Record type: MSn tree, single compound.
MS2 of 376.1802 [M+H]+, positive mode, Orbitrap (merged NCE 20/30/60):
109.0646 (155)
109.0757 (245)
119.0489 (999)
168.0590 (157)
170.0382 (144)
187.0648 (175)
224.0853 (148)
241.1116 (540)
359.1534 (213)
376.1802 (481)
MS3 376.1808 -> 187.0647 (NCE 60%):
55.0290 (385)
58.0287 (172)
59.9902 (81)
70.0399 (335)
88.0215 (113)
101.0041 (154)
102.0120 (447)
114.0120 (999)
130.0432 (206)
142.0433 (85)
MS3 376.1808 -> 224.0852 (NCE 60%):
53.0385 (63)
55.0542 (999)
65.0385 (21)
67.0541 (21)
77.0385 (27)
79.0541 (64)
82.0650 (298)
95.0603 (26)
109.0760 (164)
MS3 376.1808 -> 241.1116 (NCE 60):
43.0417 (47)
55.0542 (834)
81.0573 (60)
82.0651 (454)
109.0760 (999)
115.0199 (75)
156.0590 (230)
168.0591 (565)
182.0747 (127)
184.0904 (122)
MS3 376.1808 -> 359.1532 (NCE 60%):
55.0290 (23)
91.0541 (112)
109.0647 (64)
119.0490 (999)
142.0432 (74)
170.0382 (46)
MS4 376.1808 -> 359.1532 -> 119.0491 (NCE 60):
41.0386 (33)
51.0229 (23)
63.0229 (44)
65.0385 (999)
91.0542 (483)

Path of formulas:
C18H26N5O2S+ -(C12H15NO)-> C6H11N4OS+
C18H26N5O2S+ -(C8H12N2O)-> C10H14N3OS+
C18H26N5O2S+ -(C8H9NO)-> C10H17N4OS+
C18H26N5O2S+ -(H3N)-> C18H23N4O2S+ -(C10H16N4OS)-> C8H7O+
{"formula": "C18H25N5O2S", "smiles": "CCn1c(SCC(N)=O)nnc1C(NC(=O)c1cccc(C)c1)C(C)C"}
